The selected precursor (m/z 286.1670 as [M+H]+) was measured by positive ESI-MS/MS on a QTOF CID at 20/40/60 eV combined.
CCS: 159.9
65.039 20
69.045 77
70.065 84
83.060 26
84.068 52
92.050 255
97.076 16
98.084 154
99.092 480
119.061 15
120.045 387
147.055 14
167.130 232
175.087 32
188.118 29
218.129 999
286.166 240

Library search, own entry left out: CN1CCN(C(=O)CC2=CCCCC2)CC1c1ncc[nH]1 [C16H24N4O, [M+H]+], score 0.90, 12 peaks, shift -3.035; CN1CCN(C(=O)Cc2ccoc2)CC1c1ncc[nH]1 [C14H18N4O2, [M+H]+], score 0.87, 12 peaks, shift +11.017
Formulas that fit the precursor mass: C15H19N5O (+2.7 ppm), C11H24FNO6 (+3.4 ppm), C14H23NO5 (+7.4 ppm), C11H25ClFN3O2 (-7.7 ppm); 14 CHNOPSFCl formulas within 10 ppm
Neutral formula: C15H19N5O
Peak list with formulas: 218.129 C12H16N3O+; 167.130 C8H15N4+; 120.045 C7H6NO+; 99.092 C5H11N2+; 98.084 C5H10N2+; 92.050 C6H6N+; 70.065 C4H8N+; 69.045 C3H5N2+
SMILES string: CN1CCN(C(=O)Cc2cccnc2)CC1c1ncc[nH]1
